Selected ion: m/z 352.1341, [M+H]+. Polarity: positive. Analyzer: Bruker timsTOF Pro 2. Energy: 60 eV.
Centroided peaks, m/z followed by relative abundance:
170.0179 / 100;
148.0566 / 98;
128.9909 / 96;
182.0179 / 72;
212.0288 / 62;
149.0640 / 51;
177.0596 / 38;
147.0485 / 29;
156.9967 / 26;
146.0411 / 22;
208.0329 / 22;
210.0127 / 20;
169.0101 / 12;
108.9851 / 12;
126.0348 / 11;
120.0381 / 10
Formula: C16H19ClFN5O
Smiles: Cc1c(C(=O)N2CC(C)NC(C)C2)nnn1-c1ccc(F)c(Cl)c1
